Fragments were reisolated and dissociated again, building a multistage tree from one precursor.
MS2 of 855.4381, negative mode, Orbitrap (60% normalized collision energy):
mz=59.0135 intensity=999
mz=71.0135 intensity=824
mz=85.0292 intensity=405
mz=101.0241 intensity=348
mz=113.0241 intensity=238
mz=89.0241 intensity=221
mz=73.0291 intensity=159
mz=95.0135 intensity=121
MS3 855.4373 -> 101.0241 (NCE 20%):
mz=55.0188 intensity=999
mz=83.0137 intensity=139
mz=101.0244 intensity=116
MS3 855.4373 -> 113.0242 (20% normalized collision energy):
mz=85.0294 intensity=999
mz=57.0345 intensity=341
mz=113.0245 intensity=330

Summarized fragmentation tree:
C43H67O17- -(C39H62O14)-> C4H5O3-
C43H67O17- -(C38H62O14)-> C5H5O3-
What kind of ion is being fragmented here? [M+HCOO]-
Empirical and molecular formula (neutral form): C42H66O15
Predicted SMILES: CC1CCC2(C(=O)OC3OC(CO)C(O)C(O)C3O)CCC3(C(=O)O)C(=CCC4C5(C)CCC(OC6OC(CO)C(O)C(O)C6O)C(C)(C)C5CCC43C)C2C1C
Where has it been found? Tetraena coccinea, Tetraena gaetula, Guettarda platypoda, Mussaenda pubescens, among others
